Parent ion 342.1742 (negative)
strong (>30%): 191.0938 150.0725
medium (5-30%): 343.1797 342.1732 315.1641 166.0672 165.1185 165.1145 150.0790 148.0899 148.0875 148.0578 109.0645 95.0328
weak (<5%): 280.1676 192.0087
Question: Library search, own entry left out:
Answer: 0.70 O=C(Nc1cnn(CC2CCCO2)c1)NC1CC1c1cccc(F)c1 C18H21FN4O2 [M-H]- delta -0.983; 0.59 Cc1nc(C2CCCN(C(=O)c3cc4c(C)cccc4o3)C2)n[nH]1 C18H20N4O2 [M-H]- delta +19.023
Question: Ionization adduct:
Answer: [M-H]-
Question: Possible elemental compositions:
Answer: C18H22FN5O (+1.9 ppm), C13H22F5N5 (+5.7 ppm), C13H25N7O2S (+7.1 ppm); 37 CHNOPSFCl formulas within 10 ppm
Question: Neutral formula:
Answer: C18H22FN5O
Question: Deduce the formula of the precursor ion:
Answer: C18H21FN5O-
Question: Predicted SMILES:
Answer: CCc1nc2n(n1)CC(NC(=O)NC1CC1c1cccc(F)c1)CC2
Question: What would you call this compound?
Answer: 1-{2-ethyl-5H,6H,7H,8H-[1,2,4]triazolo[1,5-a]pyridin-6-yl}-3-[(1R,2S)-2-(3-fluorophenyl)cyclopropyl]urea
Question: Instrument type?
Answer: Bruker timsTOF Pro 2
Question: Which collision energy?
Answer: stepped 20/40/60 eV
Question: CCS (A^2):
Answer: 187.9
